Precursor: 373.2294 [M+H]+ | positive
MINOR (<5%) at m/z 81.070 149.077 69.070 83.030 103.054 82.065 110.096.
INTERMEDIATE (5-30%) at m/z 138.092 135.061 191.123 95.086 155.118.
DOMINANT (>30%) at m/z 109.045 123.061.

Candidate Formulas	C22H29FN2O2 (+2.2 ppm), C21H34ClFO2 (-2.7 ppm), C14H30F2N4O5 (+9.9 ppm); 47 CHNOPSFCl formulas within 10 ppm
Formula	C22H29FN2O2
Fragments	191.123 C13H16F+; 138.092 C8H12NO+; 135.061 C9H8F+; 123.061 C8H8F+; 109.045 C7H6F+
Rdbe	9
Groups	amide, lactam, benzene ring, aryl fluoride
Smiles	O=C1CCC(NC(=O)C2(Cc3cccc(F)c3)CCCCC2)C2(CCC2)N1
Name	1-[(3-fluorophenyl)methyl]-N-{6-oxo-5-azaspiro[3.5]nonan-9-yl}cyclohexane-1-carboxamide
Instrument	Bruker timsTOF Pro 2
Collision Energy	40 eV
Ccs	184.9
